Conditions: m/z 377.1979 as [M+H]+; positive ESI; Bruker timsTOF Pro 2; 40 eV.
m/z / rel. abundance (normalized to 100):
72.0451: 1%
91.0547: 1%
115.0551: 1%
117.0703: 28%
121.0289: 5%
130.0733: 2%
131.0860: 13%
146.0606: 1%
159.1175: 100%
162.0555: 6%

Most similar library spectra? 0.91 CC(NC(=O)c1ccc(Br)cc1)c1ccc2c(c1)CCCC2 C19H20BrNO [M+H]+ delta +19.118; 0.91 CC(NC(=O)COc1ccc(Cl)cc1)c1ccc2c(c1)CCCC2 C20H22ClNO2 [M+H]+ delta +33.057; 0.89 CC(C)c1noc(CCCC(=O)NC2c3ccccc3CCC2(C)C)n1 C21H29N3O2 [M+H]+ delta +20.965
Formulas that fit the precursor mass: C15H29F4N2O2P (+0.9 ppm), C22H24N4O2 (+1.9 ppm), C13H31Cl2FN6O (-3.8 ppm), C17H24F4N4O (+5.3 ppm), C14H31F2N2O5P (-8.6 ppm); 70 CHNOPSFCl formulas within 10 ppm
Q: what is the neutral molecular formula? C22H24N4O2
Give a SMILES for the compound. CC(NC(=O)CCn1nnc2ccccc2c1=O)c1ccc2c(c1)CCCC2
Substance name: 3-(4-oxo-3,4-dihydro-1,2,3-benzotriazin-3-yl)-N-[1-(5,6,7,8-tetrahydronaphthalen-2-yl)ethyl]propanamide
